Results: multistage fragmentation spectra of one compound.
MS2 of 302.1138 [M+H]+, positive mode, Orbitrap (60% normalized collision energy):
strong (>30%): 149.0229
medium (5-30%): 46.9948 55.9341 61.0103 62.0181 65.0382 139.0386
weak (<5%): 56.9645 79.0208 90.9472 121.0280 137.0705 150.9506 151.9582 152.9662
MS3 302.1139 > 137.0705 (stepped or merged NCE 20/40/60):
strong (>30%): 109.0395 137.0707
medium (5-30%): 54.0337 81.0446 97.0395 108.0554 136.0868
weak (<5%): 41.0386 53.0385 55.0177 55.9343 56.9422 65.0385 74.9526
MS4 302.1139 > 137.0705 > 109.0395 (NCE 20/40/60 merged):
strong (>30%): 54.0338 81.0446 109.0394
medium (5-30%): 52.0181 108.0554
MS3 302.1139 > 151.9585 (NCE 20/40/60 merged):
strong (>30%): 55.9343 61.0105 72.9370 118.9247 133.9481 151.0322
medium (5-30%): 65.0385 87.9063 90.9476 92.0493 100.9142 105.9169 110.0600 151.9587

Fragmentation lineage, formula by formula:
C15H16N3O4+ -(C8H7NO3)-> C7H9N2O+ -(C2H4)-> C5H5N2O+
formula	C15H15N3O4
smiles	c1c(C(=O)NCCCn2ncccc2=O)ccc2c1OCO2
